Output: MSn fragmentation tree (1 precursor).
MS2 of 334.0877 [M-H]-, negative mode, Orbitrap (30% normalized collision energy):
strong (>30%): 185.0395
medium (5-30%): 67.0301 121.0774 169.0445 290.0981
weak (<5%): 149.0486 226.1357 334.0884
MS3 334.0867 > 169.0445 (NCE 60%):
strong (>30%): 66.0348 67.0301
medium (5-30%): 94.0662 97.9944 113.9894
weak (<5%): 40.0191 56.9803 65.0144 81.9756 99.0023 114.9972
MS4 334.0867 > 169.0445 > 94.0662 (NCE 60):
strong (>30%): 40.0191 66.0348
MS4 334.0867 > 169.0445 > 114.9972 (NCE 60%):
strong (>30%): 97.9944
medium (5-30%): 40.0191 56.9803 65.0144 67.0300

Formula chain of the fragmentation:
C15H16N3O4S- -(C8H7NO3)-> C7H9N2OS- -(CHNOS)-> C6H8N-
C15H16N3O4S- -(C8H7NO3)-> C7H9N2OS- -(C4H6)-> C3H3N2OS-
formula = C15H17N3O4S
smiles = CN(c1ccc(C(=O)O)cc1)S(=O)(=O)c1ccnn1C1CCC1
